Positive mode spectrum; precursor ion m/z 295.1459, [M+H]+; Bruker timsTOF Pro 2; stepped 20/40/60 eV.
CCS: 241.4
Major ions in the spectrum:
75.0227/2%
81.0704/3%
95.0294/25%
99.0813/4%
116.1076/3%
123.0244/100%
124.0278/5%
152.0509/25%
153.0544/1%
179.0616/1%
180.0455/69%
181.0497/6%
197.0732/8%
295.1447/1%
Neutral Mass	294.1380
Precursor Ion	C15H20FN2O3+
Fragments	197.0732 C9H10FN2O2+, 180.0455 C9H7FNO2+, 152.0509 C8H7FNO+, 123.0244 C7H4FO+, 99.0813 C6H11O+, 95.0294 C6H4F+, 81.0704 C6H9+
Formula	C15H19FN2O3
Rdbe	7
Groups	amide; benzene ring; aryl fluoride
Name	2-[(3-fluorophenyl)formamido]-N-(4-methyloxan-4-yl)acetamide
Smiles	CC1(NC(=O)CNC(=O)c2cccc(F)c2)CCOCC1
